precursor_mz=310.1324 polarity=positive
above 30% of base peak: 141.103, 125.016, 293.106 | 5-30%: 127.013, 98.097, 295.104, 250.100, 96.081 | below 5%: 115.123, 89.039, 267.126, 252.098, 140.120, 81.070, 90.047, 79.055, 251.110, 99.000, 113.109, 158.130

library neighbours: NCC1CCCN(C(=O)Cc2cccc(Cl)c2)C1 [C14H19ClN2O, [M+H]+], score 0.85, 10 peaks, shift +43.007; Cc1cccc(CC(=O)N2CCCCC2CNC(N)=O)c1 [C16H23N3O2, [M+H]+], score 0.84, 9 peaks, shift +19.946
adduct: [M+H]+
neutral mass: 309.1244
formula: C15H20ClN3O2
smiles: NC(=O)NCC1CCCCN1C(=O)Cc1ccccc1Cl
name: ({1-[2-(2-chlorophenyl)acetyl]piperidin-2-yl}methyl)urea
instrument: Bruker timsTOF Pro 2
collision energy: 20/40/60 eV combined
ccs: 168.0
